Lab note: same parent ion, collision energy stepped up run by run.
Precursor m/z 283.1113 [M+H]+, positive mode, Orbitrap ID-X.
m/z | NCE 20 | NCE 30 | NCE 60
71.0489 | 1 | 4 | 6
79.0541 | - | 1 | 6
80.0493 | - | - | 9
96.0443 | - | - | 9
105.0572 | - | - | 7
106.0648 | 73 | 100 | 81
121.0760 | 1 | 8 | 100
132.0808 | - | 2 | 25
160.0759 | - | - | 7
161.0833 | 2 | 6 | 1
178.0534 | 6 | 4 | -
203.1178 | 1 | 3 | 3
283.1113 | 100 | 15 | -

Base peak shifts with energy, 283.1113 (C13H19N2O3S+) first, then 121.0760 (C7H9N2+) at the top of the ramp.
1. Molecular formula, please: C13H18N2O3S
2. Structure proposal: CC(NC(=O)C1(S(C)(=O)=O)CCC1)c1cccnc1
